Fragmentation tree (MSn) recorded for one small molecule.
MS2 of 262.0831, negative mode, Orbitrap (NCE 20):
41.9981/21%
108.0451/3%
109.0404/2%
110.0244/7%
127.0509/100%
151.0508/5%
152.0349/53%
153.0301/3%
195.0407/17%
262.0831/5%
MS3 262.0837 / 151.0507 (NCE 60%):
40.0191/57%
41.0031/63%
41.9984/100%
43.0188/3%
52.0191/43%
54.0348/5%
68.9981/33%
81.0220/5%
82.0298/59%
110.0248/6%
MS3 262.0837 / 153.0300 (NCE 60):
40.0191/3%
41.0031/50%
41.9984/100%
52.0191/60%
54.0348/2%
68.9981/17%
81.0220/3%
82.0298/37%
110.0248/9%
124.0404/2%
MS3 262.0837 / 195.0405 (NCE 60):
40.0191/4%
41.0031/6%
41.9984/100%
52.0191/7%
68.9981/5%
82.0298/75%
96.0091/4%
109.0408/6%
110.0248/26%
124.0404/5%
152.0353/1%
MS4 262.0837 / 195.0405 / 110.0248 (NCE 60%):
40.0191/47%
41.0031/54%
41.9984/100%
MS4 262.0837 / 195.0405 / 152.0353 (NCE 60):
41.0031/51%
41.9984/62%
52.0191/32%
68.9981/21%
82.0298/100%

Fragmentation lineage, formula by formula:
C12H12N3O4-, minus C5H5NO2 gives C7H7N2O2-
C12H12N3O4-, minus C6H7NO gives C6H5N2O3-
ADDUCT: [M-H]-
FORMULA: C12H13N3O4
SMILES: O=C1CCC(NC(=O)c2conc2C2CC2)C(=O)N1
